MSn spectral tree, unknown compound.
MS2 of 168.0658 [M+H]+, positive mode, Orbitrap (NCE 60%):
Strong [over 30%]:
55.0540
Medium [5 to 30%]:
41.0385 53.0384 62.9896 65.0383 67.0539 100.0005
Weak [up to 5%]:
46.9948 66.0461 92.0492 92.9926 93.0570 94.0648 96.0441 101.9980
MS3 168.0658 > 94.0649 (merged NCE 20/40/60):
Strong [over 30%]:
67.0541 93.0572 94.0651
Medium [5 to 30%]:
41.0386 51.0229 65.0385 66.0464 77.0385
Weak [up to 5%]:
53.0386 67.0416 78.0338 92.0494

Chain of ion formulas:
C8H10NO3+ -(C2H2O3)-> C6H8N+
Formula: C8H9NO3
Name: 2-(cyclopropylmethyl)-1,3-oxazole-4-carboxylic acid
Smiles: c1(C(=O)O)coc(CC2CC2)n1
